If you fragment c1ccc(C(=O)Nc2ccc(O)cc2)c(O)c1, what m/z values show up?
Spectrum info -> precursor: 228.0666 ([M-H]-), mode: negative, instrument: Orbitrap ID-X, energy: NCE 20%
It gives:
<pre>
(228.066 100%) C13H10NO3-
(210.055 12%) C13H8NO2-
(134.024 3%) C7H4NO2-
(93.034 2%) C6H5O-
</pre>
